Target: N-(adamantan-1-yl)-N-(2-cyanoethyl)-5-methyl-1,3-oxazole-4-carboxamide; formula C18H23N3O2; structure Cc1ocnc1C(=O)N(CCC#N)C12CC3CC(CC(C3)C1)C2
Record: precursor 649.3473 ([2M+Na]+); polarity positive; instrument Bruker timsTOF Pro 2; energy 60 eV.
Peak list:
m/z = 135.117,161.035,336.169
I(rel) = 36,112,999
